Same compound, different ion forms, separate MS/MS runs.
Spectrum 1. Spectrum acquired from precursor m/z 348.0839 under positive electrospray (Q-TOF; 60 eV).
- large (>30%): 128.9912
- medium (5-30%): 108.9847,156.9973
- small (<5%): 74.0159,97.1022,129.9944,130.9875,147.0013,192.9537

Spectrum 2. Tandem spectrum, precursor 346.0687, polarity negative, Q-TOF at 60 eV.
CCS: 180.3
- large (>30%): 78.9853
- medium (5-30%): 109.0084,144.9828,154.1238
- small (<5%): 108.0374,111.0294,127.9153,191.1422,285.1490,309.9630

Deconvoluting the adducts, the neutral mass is 347.0766 from 348.0839 as [M+H]+, 347.0760 from 346.0687 as [M-H]-.
1. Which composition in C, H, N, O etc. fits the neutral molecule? C15H19ClFNO3S
2. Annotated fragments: from the [M-H]- precursor, 154.1238 C9H16NO-, 78.9853 CH3O2S-
3. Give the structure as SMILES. O=C(CS(=O)(=O)c1ccc(F)c(Cl)c1)NC1CCCCCC1
4. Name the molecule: 2-(3-chloro-4-fluorobenzenesulfonyl)-N-cycloheptylacetamide
